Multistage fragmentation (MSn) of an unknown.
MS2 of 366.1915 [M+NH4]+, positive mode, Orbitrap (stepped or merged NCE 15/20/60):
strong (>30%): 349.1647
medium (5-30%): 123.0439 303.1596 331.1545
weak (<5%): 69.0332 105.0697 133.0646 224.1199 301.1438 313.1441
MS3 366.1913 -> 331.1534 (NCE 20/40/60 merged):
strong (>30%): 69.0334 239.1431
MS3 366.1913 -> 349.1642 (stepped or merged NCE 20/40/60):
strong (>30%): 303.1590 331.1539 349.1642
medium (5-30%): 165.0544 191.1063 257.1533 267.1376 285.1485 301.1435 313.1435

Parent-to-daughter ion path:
C19H28NO6+ -(H5NO)-> C19H23O5+
C19H28NO6+ -(H3N)-> C19H25O6+
formula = C19H24O6
class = Steroids and steroid derivatives / Steroid lactones
np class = Terpenoids > Triterpenoids > Quassinoids
name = Eurycomalactone
smiles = CC1=CC(=O)C(O)C2(C)C1CC(=O)C1(C)C3C(=O)OC(C3C)C(O)C12
main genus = Eurycoma
